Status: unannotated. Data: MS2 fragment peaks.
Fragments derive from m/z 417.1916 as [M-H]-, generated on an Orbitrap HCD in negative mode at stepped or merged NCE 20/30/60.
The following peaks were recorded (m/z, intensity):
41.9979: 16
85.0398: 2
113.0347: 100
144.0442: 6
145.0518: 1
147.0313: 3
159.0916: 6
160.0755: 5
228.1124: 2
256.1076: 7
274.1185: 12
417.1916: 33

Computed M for [M-H]-: 417.1916 + 1.0073 = 418.1989
5 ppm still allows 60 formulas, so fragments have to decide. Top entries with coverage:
C17H23FN10O2 -0.2 ppm, 100%
C18H27N8O2P -1.4 ppm, 100%
C20H30F3N2O2P -2.0 ppm, 99%
C14H24F2N10O3 -2.9 ppm, 100%
C24H26N4O3 -3.9 ppm, 100%
Candidate C24H26N4O3 preferred (-3.9 ppm, RDBE 14); candidates such as C17H23FN10O2 achieve the same coverage only with more heteroatom kinds.
Annotated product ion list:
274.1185 C14H16N3O3-, loss of C10H9N
256.1076 C14H14N3O2-, loss of C10H11NO
159.0916 C10H11N2-, loss of C14H14N2O3
113.0347 C4H5N2O2-, loss of C20H20N2O
41.9979 CNO-, loss of C23H25N3O2; cyanate
Assign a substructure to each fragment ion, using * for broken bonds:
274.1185 *NC(=O)C(C)NC(=O)c1cc2cc(OC)ccc2n1C
256.1076 *C(=O)NC(C)C(=O)NCCc1c[nH]c2ccccc12
159.0916 *NCCc1c[nH]c2ccccc12
113.0347 *NC(=O)C(C)NC(*)=O
Which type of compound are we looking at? Carboxylic acids and derivatives
Final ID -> O(C)c1ccc2c(c1)cc(C(=O)NC(C)C(=O)NCCc1c[nH]c3ccccc13)n2C | C24H26N4O3
